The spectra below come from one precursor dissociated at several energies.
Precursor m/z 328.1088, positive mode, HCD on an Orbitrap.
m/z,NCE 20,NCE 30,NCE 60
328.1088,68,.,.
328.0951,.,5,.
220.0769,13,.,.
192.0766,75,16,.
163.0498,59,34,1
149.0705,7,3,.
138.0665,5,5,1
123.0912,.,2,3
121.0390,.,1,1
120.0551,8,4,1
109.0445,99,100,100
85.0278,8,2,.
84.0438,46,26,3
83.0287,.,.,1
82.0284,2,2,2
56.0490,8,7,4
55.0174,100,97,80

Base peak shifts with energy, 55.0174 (C3H3O+) first, then 109.0445 (C7H6F+) at the top of the ramp.
1. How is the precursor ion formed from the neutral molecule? [M+H]+
2. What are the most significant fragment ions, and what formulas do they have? 192.0766 C9H10N3O2+; 163.0498 C8H7N2O2+; 109.0445 C7H6F+; 84.0438 C4H6NO+; 55.0174 C3H3O+
3. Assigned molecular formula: C17H14FN3O3
4. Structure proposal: O=C(Cc1ccc(F)cc1)N1CC(c2nc(-c3ccco3)no2)C1
